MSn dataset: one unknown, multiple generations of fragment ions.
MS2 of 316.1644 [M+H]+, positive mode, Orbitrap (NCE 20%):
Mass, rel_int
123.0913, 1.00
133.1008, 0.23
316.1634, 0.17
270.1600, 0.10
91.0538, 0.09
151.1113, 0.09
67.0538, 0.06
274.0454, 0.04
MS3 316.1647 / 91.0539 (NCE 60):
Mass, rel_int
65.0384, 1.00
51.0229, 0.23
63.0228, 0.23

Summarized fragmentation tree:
C17H22N3O3+, minus C10H15N3O3 gives C7H7+
{"formula": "C17H21N3O3", "smiles": "CC(C)n1ccc(CN2CCOc3ccccc3C2C(=O)O)n1", "name": "4-{[1-(propan-2-yl)-1H-pyrazol-3-yl]methyl}-2,3,4,5-tetrahydro-1,4-benzoxazepine-5-carboxylic acid"}
